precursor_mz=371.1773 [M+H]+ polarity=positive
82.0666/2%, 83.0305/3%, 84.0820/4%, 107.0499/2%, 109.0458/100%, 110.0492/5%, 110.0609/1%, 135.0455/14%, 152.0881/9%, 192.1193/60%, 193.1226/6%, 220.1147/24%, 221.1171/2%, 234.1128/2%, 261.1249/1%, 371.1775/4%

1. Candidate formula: C21H23FN2O3
2. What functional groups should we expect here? carboxylic acid, amide, tertiary amine, benzene ring, piperidine, aryl fluoride
3. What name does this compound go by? 4-[({1-[(3-fluorophenyl)methyl]piperidin-3-yl}formamido)methyl]benzoic acid
4. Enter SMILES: O=C(O)c1ccc(CNC(=O)C2CCCN(Cc3cccc(F)c3)C2)cc1
5. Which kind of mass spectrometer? Bruker timsTOF Pro 2
6. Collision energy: 40 eV
7. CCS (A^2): 194.5
